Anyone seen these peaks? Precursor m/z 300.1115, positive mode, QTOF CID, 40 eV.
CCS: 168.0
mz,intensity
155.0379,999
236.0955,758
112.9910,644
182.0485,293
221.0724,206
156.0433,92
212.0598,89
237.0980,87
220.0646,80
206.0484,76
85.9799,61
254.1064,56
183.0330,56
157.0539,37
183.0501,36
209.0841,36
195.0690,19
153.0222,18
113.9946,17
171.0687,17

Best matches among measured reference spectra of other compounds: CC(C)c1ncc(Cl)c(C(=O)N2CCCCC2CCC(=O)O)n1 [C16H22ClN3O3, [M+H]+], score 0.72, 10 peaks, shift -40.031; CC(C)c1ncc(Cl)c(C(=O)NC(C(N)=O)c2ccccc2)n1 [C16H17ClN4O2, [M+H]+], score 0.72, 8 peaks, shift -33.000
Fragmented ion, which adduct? [M+H]+
Formulas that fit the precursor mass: C13H18ClN3O3 (+1.9 ppm), C12H15F2N5S (+8.7 ppm), C10H22ClN3O3S (-9.4 ppm); 33 CHNOPSFCl formulas within 10 ppm
What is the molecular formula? C13H18ClN3O3
What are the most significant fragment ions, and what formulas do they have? 254.1064 C12H17ClN3O+, 236.0955 C12H15ClN3+, 220.0646 C11H11ClN3+, 212.0598 C9H11ClN3O+, 183.0330 C8H8ClN2O+, 182.0485 C8H9ClN3+, 155.0379 C7H8ClN2+, 112.9910 C4H2ClN2+
Which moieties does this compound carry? carboxylic acid, amide, pyrimidine, aryl chloride
Propose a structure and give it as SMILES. CC(C)c1ncc(Cl)c(C(=O)NCC(C)(C)C(=O)O)n1
